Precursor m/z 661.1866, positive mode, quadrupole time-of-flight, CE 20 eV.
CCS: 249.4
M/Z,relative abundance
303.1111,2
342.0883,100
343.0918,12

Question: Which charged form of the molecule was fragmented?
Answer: [2M+Na]+
Question: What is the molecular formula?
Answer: C15H17N3O3S
Question: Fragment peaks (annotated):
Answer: 342.0883 C15H17N3NaO3S+
